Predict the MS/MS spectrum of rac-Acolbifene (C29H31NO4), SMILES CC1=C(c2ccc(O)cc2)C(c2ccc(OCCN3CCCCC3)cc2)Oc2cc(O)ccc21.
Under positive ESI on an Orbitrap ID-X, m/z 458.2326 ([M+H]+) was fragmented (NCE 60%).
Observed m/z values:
mass;norm. int. (%);label
253.086;7;C16H13O3+
112.112;100;C7H14N+
98.096;5;C6H12N+
85.088;16;C5H11N+
84.081;40;C5H10N+
69.070;11;C5H9+
56.049;8;C3H6N+
55.054;6;C4H7+
